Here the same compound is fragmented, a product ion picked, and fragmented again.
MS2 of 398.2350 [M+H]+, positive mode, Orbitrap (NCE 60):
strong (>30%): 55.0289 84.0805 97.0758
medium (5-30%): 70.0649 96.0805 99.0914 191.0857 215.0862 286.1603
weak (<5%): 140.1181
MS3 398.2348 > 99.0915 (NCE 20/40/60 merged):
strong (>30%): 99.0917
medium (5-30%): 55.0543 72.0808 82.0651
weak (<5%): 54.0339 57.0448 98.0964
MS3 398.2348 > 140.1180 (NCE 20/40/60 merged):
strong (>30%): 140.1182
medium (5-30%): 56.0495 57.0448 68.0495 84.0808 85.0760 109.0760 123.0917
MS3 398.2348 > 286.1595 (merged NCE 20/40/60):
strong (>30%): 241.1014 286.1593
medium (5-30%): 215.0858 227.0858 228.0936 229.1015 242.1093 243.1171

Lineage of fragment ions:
C25H28N5+ -(C4H8N4)-> C21H20N+
Formula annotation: C25H27N5
Q: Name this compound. AT-56
Report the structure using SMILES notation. C1=Cc2ccccc2C(=C2CCN(CCCCc3nn[nH]n3)CC2)c2ccccc21
